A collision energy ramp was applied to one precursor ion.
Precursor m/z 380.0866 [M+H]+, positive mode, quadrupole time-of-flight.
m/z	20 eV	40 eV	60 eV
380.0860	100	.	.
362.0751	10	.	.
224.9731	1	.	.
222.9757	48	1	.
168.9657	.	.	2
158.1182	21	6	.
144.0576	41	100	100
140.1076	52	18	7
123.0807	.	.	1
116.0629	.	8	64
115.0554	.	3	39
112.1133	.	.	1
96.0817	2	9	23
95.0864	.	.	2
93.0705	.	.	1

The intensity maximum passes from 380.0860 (C18H23BrNO3+) at low energy to 144.0576 (C10H8O+) at high energy.
Q: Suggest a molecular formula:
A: C18H22BrNO3
Q: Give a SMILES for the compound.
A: O=C(O)CCC1CCCN(C(=O)C2CC2c2cccc(Br)c2)C1
